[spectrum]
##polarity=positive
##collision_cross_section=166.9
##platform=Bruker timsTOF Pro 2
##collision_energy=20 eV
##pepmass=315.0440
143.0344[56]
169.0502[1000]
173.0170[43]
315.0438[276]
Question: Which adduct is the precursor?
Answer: [M+H]+
Question: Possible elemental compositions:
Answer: C14H12ClFO5 (+3.2 ppm), C13H13ClFN2O2P (-6.4 ppm), C17H11ClO4 (+6.8 ppm); 85 CHNOPSFCl formulas within 10 ppm
Question: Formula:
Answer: C14H12ClFO5
Question: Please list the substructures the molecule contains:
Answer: alcohol; benzene ring; aryl fluoride; aryl chloride
Question: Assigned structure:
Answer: O=c1cc(CO)occ1OCCOc1ccc(F)cc1Cl
